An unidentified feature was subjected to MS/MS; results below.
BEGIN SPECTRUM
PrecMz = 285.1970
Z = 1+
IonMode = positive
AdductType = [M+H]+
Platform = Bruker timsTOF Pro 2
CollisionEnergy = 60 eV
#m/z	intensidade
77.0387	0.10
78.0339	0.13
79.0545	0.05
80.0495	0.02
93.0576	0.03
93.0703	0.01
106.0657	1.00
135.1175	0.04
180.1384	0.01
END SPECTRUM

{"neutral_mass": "284.1889", "fragments": "135.1175 C10H15+, 106.0657 C7H8N+, 93.0576 C6H7N+, 79.0545 C6H7+, 78.0339 C5H4N+, 77.0387 C6H5+", "formula": "C18H24N2O", "groups": "amide, pyridine", "smiles": "O=C(NCCc1cccnc1)C12CC3CC(CC(C3)C1)C2"}
